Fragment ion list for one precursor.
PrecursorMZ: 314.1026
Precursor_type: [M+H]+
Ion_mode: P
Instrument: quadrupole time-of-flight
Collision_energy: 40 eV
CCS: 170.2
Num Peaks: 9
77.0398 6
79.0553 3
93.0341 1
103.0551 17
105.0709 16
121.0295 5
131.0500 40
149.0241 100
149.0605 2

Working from [M+H]+: M = 314.1026 - 1.0073 = 313.0953 Da.
Within 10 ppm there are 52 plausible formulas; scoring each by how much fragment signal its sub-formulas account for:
C17H15NO5 +1.0 ppm, 100%
C10H15N7O3S -1.2 ppm, 100%
C14H16FNO6 -2.7 ppm, 100%
C12H16ClN5O3 +3.7 ppm, 100%
C11H16N5O4P +4.3 ppm, 100%
Fragment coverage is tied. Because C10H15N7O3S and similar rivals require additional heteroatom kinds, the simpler C17H15NO5 is chosen (+1.0 ppm; RDBE 11).
My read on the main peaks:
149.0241 C8H5O3+, loss of C9H11NO2
131.0500 C9H7O+, loss of C8H9NO4
121.0295 C7H5O2+, loss of C10H11NO3
105.0709 C8H9+, loss of C9H7NO5
103.0551 C8H7+, loss of C9H9NO5
79.0553 C6H7+, loss of C11H9NO5
77.0398 C6H5+, loss of C11H11NO5; phenyl
Substructures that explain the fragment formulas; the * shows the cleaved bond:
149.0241 *C(=O)c1cccc2c1OCO2
131.0500 *CCc1ccc(C(*)=O)cc1
105.0709 *CCc1ccc(*)cc1
103.0551 *CCc1ccc(*)cc1
So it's O=C(O)c1ccc(CCNC(=O)c2cccc3c2OCO3)cc1, which fits C17H15NO5.
